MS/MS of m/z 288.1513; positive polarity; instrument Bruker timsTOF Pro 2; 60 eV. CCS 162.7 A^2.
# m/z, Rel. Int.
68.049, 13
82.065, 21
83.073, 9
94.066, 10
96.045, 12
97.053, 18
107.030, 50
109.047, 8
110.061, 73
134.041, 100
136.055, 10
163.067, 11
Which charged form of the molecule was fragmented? [M+H]+. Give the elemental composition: C16H18FN3O. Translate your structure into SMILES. CN1CC2C(CCCN2Cc2cc(F)ccc2C#N)C1=O.
